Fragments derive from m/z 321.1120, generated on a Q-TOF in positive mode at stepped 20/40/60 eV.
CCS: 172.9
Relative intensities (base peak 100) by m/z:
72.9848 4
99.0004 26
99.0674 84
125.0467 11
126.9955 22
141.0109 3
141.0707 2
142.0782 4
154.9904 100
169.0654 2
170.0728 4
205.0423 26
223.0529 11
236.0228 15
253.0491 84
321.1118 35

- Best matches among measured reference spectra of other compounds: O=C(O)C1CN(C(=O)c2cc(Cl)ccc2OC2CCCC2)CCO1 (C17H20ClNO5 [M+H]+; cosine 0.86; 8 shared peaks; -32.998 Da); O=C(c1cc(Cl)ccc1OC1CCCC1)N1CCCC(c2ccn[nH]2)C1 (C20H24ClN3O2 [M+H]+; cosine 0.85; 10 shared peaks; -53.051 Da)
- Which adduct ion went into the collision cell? [M+H]+
- Monoisotopic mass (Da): 320.1040
- Based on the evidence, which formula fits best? C15H17ClN4O2
- Major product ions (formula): 253.0491 C10H10ClN4O2+, 154.9904 C7H4ClO2+, 99.0674 C3H7N4+
- What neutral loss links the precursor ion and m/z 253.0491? C5H8
- Structure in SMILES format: Cn1cnnc1NC(=O)c1cc(Cl)ccc1OC1CCCC1
